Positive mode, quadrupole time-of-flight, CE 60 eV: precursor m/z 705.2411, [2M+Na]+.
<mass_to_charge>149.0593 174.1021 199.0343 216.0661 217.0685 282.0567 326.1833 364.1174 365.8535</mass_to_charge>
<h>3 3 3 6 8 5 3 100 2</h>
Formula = C19H19NO5
Smiles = CC(NC(=O)CCc1ccccc1C(=O)O)c1ccc2c(c1)OCO2
